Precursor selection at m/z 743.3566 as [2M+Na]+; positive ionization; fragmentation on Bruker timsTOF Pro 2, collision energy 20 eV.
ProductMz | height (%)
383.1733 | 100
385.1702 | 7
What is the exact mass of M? 360.1831. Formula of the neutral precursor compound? C15H28N4O4S.
